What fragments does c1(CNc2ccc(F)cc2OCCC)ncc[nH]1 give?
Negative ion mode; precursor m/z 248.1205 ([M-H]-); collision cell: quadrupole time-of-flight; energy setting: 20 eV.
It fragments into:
125.0285:96 126.0361:100 168.0828:31 188.0636:16 205.0651:8 248.1208:17
CCS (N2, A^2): 157.3
